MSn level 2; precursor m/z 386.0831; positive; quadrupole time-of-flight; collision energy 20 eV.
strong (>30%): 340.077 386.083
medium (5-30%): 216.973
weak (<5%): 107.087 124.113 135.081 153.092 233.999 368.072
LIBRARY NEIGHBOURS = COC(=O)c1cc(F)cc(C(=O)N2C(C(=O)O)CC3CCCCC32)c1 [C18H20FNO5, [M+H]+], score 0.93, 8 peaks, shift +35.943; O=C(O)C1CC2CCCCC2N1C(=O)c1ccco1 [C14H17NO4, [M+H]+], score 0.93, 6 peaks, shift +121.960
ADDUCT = [M+H]+
CANDIDATE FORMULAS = C11H23F3NO4PS2 (0.0 ppm), C17H20ClNO5S (+2.0 ppm), C14H19Cl2F2N3O3 (-3.5 ppm), C10H21ClFNO11 (-7.5 ppm); 163 CHNOPSFCl formulas within 10 ppm
FORMULA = C17H20ClNO5S
FRAGMENTS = 340.077 C16H19ClNO3S+, 233.999 C8H9ClNO3S+, 216.973 C8H6ClO3S+
SMILES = CS(=O)(=O)c1ccc(Cl)c(C(=O)N2C(C(=O)O)CC3CCCCC32)c1
